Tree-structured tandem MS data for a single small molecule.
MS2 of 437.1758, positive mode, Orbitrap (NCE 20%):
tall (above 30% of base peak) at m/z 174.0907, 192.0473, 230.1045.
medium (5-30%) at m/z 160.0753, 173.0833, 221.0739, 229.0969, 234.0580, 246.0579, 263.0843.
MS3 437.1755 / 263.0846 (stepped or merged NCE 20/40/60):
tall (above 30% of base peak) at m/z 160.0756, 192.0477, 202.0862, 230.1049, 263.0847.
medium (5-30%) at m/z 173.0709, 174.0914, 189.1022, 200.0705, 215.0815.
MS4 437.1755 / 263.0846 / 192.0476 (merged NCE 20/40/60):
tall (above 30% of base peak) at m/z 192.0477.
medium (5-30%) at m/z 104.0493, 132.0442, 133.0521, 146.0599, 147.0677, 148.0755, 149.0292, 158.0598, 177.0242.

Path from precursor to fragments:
C22H25N6O2S+, minus C9H10N4 gives C13H15N2O2S+
- Ion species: [M+H]+
- Empirical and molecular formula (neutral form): C22H24N6O2S
- What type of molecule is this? Azoles / Tetrazoles
- Enter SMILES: CCc1ccccc1-n1nnnc1SCC(=O)NCCc1c[nH]c2cc(OC)ccc12
